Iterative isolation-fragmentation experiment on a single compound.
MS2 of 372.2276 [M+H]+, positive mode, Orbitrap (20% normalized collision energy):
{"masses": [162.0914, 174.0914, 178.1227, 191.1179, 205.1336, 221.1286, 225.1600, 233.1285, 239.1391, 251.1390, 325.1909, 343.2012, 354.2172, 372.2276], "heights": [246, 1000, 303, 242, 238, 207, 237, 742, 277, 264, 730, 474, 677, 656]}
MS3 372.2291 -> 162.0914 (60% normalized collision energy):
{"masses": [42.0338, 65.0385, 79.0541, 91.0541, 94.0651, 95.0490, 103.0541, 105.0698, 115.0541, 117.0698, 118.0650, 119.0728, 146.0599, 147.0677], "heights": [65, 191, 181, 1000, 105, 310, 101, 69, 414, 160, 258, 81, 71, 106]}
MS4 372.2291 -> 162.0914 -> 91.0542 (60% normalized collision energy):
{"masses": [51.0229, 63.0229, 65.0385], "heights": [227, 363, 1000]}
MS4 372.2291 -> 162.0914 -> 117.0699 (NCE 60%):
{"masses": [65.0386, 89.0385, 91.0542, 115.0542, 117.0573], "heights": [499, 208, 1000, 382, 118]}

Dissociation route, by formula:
C21H30N3O3+ -(C11H18N2O2)-> C10H12NO+ -(C3H5NO)-> C7H7+
C21H30N3O3+ -(C11H18N2O2)-> C10H12NO+ -(CH3NO)-> C9H9+
1. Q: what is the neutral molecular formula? C21H29N3O3
2. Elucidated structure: CC(=O)NCC12CC(C(=O)NCCc3ccccc3)(C1)C1(CCNCC1)O2
